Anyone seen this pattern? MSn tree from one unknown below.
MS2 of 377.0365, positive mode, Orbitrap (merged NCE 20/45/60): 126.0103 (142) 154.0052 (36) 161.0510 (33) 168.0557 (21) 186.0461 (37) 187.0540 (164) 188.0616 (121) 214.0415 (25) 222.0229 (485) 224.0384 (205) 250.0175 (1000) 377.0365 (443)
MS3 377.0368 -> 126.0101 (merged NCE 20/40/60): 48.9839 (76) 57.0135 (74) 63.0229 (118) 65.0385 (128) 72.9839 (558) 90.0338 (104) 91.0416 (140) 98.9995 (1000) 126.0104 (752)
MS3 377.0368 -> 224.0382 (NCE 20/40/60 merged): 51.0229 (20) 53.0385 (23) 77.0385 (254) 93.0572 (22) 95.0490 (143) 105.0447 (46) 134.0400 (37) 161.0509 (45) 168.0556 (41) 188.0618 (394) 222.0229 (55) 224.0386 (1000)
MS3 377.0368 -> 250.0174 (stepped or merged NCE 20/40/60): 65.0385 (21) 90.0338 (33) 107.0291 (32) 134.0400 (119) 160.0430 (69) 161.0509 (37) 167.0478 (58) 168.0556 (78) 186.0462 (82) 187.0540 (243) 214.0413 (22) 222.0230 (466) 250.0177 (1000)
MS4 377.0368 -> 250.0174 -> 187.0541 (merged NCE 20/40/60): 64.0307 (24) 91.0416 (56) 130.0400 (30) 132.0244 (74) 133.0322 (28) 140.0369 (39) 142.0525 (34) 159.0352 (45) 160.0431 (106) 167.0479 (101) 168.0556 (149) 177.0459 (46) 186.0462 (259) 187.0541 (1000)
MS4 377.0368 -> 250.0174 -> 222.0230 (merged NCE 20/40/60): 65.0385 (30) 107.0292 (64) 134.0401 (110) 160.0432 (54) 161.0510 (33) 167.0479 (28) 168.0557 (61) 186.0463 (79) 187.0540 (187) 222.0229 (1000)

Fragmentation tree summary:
C17H12Cl2FN4O+ -(C7H4ClNO)-> C10H8ClFN3+
C17H12Cl2FN4O+ -(C6H6ClN)-> C11H6ClFN3O+ -(CClO)-> C10H6FN3+
C17H12Cl2FN4O+ -(C6H6ClN)-> C11H6ClFN3O+ -(CO)-> C10H6ClFN3+
Question: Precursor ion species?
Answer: [M+H]+
Question: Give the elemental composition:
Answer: C17H11Cl2FN4O
Question: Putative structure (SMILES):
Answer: O=C(Nc1ccccc1Cl)c1ccc(Nc2nc(Cl)ncc2F)cc1
